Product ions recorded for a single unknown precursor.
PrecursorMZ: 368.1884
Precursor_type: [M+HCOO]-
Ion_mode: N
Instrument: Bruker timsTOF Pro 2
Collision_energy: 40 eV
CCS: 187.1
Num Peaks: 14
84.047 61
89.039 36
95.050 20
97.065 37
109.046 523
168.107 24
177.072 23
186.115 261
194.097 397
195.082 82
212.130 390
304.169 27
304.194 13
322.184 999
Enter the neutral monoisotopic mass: 323.1897. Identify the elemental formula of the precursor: C19H27FNO5-. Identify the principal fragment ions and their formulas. 322.184 C18H25FNO3-, 194.097 C14H12N-, 109.046 C7H6F-. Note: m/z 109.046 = C7H6F-. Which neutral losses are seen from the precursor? CH2O2 (formic acid from the adduct) to 322.184. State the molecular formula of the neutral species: C18H26FNO3. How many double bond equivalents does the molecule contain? 6. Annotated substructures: amide; alcohol; benzene ring; aryl fluoride. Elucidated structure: CC(CC(=O)NC1(CCO)CCOCC1)Cc1cccc(F)c1. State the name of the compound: 4-(3-fluorophenyl)-N-[4-(2-hydroxyethyl)oxan-4-yl]-3-methylbutanamide.
